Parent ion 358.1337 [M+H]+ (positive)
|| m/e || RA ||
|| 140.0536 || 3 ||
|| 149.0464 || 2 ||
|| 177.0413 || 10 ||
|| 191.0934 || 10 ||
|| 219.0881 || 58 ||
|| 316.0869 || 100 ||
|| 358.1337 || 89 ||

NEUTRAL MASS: 357.1259
CANDIDATE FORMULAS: C11H18F3N5O5 (+1.2 ppm), C17H19N5O2S (+1.3 ppm), C17H16FN5O3 (+7.6 ppm), C15H18F3N5S (+8.2 ppm), C21H21ClFNO (-8.8 ppm); 77 CHNOPSFCl formulas within 10 ppm
FORMULA: C17H19N5O2S
SMILES: CC(C)n1ncc2c(=O)n(CC(=O)N3CCc4sccc4C3)cnc21
INSTRUMENT: Bruker timsTOF Pro 2
COLLISION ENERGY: 20 eV
CCS: 191.4
